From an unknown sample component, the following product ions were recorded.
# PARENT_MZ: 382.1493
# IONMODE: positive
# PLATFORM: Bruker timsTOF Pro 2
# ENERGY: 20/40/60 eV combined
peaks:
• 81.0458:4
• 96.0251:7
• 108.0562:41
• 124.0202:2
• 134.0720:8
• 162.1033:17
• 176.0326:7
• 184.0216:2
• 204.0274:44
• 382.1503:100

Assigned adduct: [M+H]+. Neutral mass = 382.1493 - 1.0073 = 381.1420 Da.
Of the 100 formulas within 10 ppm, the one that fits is C17H18F3N5O2 (+2.0 ppm, RDBE 10).
With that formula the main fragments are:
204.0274 C8H5F3NO2+, loss of C9H14N4
176.0326 C7H5F3NO+, loss of C10H14N4O
What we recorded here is N-[1-(pyridazin-3-yl)piperidin-4-yl]-2-(2,2,2-trifluoroethoxy)pyridine-3-carboxamide, with formula C17H18F3N5O2 and SMILES O=C(NC1CCN(c2cccnn2)CC1)c1cccnc1OCC(F)(F)F.
